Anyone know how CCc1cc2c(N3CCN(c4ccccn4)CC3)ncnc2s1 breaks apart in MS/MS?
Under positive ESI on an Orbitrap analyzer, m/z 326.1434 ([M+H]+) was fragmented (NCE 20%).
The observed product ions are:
strong (>30%): 326.1435 206.0747
medium (5-30%): 121.0760 147.0916
